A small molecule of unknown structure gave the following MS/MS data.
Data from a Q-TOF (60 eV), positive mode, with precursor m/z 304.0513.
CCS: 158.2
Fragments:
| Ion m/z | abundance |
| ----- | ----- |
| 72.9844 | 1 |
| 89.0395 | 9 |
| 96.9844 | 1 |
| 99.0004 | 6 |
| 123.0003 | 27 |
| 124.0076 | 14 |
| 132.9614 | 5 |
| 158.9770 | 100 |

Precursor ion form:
[M+H]+
Mass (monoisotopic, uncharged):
303.0429
Assign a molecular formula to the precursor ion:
C13H16Cl2NO3+
Determine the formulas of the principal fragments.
158.9770 C7H5Cl2+, 124.0076 C7H5Cl+, 123.0003 C7H4Cl+, 89.0395 C7H5+
What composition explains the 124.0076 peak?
C7H5Cl+
Lost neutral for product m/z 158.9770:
C6H11NO3
What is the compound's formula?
C13H15Cl2NO3
RDBE:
6
Detected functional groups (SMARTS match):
carboxylic acid; alcohol; tertiary amine; benzene ring; piperidine; aryl chloride
Structure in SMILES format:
O=C(O)C1(O)CCCN(Cc2c(Cl)cccc2Cl)C1
Compound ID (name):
1-[(2,6-dichlorophenyl)methyl]-3-hydroxypiperidine-3-carboxylic acid
